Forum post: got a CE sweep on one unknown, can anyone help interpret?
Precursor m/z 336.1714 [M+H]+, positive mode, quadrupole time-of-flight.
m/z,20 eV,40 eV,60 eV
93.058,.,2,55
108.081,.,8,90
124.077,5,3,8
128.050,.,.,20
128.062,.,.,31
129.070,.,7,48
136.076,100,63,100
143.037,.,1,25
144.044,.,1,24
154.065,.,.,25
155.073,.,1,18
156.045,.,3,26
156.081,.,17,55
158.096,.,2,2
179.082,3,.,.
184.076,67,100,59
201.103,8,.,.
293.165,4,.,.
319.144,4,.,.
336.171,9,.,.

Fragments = 184.076 C12H10NO+; 156.081 C11H10N+; 156.045 C10H6NO+; 155.073 C11H9N+; 154.065 C11H8N+; 144.044 C9H6NO+; 143.037 C9H5NO+; 136.076 C8H10NO+
Formula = C20H21N3O2
Smiles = C=CCn1cc(C(=O)NCc2c(C)cc(C)[nH]c2=O)c2ccccc21
Name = N-[(4,6-dimethyl-2-oxo-1,2-dihydropyridin-3-yl)methyl]-1-(prop-2-en-1-yl)-1H-indole-3-carboxamide
